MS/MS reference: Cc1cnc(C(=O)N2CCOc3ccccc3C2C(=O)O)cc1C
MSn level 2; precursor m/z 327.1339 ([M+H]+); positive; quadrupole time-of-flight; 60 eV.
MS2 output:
[177.1028:2] [148.0767:9] [133.0768:28] [131.0499:3] [124.0768:2] [106.0659:100] [91.0553:2] [79.0554:28] [77.0399:34]
